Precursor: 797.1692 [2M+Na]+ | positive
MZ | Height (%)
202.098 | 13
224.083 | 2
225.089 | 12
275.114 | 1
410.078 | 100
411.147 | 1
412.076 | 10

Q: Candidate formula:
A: C18H17N3O5S
Q: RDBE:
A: 12
Q: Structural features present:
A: carboxylic acid, sulfonamide, benzene ring, pyrazole
Q: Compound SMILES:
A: Cc1c(NS(=O)(=O)c2ccc(C(=O)O)cc2)c(=O)n(-c2ccccc2)n1C
Q: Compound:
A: 4-[(1,5-dimethyl-3-oxo-2-phenyl-2,3-dihydro-1H-pyrazol-4-yl)sulfamoyl]benzoic acid
Q: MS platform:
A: Bruker timsTOF Pro 2
Q: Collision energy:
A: 40 eV
Q: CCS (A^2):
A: 278.5
